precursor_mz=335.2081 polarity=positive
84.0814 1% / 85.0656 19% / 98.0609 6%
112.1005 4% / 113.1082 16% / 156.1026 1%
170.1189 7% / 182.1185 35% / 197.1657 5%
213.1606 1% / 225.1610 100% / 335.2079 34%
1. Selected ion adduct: [M+H]+
2. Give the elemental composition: C17H26N4O3
3. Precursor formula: C17H27N4O3+
4. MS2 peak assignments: 225.1610 C12H21N2O2+, 197.1657 C11H21N2O+, 182.1185 C10H16NO2+, 170.1189 C9H16NO2+, 113.1082 C6H13N2+, 112.1005 C6H12N2+, 98.0609 C5H8NO+, 85.0656 C5H9O+
5. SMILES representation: CC1CCOC1C(=O)N1CCCN(Cc2noc(C3CC3)n2)CC1
6. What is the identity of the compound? 1-[(5-cyclopropyl-1,2,4-oxadiazol-3-yl)methyl]-4-[(2S,3R)-3-methyloxolane-2-carbonyl]-1,4-diazepane
7. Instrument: Bruker timsTOF Pro 2
8. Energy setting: 20/40/60 eV combined
9. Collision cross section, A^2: 177.7
